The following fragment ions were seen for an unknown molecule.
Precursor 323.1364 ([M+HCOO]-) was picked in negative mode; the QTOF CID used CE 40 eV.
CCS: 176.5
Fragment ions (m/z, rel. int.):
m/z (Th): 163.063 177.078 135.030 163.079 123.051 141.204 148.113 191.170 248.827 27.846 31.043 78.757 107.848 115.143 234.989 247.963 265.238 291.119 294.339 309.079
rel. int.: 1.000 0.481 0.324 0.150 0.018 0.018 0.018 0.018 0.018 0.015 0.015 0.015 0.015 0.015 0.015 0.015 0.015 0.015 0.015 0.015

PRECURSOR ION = C14H19N4O5-
FRAGMENTS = 177.078 C8H9N4O-, 163.063 C7H7N4O-
FORMULA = C13H18N4O3
NAME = 1-ethyl-5-[2-hydroxy-2-(1-hydroxycyclobutyl)ethyl]-1H,4H,5H-pyrazolo[3,4-d]pyrimidin-4-one
SMILES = CCn1ncc2c(=O)n(CC(O)C3(O)CCC3)cnc21
